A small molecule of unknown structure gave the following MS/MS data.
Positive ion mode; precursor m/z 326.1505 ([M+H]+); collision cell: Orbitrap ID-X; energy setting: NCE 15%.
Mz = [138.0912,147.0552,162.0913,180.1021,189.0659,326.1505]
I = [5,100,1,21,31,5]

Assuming [M+H]+, what neutral mass results? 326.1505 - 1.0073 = 325.1432 Da.
Q: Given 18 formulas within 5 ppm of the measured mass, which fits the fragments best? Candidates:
C11H19N9OS -0.3 ppm, 100%
C15H20FN3O4 -1.7 ppm, 100%
C18H19N3O3 +1.8 ppm, 100%
C13H20ClN7O +4.4 ppm, 100%
C12H20N7O2P +5.0 ppm, 100%
Equal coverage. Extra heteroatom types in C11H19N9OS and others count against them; C18H19N3O3 stands (+1.8 ppm, RDBE 11).
Product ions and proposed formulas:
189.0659 C10H9N2O2+, loss of C8H11NO
180.1021 C10H14NO2+, loss of C8H6N2O
147.0552 C8H7N2O+, loss of C10H13NO2
138.0912 C8H12NO+, loss of C10H8N2O2
Which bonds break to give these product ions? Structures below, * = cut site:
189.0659 *C(=O)CC1Nc2ccccc2NC1=O
180.1021 *CC(=O)Nc1ccc(OCC)cc1
147.0552 *C1Nc2ccccc2NC1=O
138.0912 *Nc1ccc(OCC)cc1
So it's CCOc1ccc(NC(=O)CC2Nc3ccccc3NC2=O)cc1, which fits C18H19N3O3.
